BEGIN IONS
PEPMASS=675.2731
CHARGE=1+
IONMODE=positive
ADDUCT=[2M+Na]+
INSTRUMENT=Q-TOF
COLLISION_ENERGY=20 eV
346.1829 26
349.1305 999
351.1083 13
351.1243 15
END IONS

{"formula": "C14H22N4O3S"}
